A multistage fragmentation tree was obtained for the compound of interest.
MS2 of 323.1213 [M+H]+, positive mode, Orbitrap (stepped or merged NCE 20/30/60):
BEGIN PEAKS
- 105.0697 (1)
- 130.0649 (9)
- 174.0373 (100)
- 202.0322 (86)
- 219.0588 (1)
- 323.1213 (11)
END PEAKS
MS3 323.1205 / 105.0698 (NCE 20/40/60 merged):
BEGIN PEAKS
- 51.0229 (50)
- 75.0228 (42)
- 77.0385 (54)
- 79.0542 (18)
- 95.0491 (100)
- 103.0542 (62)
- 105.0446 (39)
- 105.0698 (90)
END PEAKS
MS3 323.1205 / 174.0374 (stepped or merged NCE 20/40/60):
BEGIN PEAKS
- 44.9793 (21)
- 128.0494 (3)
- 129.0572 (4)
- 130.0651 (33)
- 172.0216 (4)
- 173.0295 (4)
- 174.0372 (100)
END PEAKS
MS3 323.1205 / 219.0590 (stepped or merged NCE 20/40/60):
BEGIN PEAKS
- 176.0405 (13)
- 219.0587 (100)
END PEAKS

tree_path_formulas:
C19H19N2OS+, minus C11H10N2OS gives C8H9+
C19H19N2OS+, minus C9H11NO gives C10H8NS+
C19H19N2OS+, minus C8H8 gives C11H11N2OS+
{"formula": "C19H18N2OS", "smiles": "Cc1cccc(C)c1NC(=O)CSc1cccc2cccnc12"}
